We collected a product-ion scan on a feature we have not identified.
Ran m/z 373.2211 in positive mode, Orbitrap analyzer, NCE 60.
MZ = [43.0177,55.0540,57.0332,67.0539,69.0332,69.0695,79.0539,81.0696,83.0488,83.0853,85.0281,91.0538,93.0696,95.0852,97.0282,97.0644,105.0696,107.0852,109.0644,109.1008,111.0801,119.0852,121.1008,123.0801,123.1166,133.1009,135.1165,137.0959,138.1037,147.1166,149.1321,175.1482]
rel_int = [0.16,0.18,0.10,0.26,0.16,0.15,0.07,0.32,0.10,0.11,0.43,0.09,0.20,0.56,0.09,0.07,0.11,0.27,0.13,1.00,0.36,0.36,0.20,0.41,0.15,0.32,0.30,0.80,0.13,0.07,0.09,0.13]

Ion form [M+H]+; neutral M computed as 373.2211 - 1.0073 = 372.2138.
Against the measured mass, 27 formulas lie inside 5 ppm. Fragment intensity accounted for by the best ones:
C20H33FO3S +1.0 ppm, 100%
C19H32O7 -2.6 ppm, 100%
C23H32O2S +4.1 ppm, 100%
C15H28N6O5 +4.6 ppm, 100%
C20H36O2S2 -5.0 ppm, 100%
Candidate C19H32O7 preferred (-2.6 ppm, RDBE 4); candidates such as C23H32O2S achieve the same coverage only with more heteroatom kinds.
Annotated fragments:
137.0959 C9H13O+, loss of C10H20O6
123.0801 C8H11O+, loss of C11H22O6
119.0852 C9H11+, loss of C10H22O7
111.0801 C7H11O+, loss of C12H22O6
109.1008 C8H13+, loss of C11H20O7
95.0852 C7H11+, loss of C12H22O7
85.0281 C4H5O2+, loss of C15H28O5
Cleavage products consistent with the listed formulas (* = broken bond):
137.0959 *C1=C(C)C(=O)CCC1(C)C
Which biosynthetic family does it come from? Terpenoids; Apocarotenoids; Megastigmanes
Identification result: Megastigm-5-en-4-one 9-glucoside (C19H32O7) with SMILES CC1=C(CCC(C)OC2OC(CO)C(O)C(O)C2O)C(C)(C)CCC1=O.
